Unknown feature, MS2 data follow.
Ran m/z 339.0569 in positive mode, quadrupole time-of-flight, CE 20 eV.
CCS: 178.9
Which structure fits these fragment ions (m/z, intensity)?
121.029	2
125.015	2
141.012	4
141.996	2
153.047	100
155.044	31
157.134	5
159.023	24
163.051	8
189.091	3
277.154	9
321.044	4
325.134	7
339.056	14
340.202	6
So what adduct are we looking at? [M+H]+. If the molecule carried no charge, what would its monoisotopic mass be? 338.0492. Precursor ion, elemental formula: C15H16ClN2O3S+. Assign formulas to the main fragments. 321.044 C15H14ClN2O2S+; 153.047 C9H10Cl+; 141.012 C5H5N2OS+. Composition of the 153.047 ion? C9H10Cl+. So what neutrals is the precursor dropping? H2O (water) to 321.044. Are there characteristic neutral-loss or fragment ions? 125.015 = chlorobenzyl. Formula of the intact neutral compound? C15H15ClN2O3S. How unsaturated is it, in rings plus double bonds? 9. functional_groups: carboxylic acid, amide, benzene ring, thiazole, aryl chloride. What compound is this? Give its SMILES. CC(C)(C(=O)NCc1nc(C(=O)O)cs1)c1ccc(Cl)cc1.
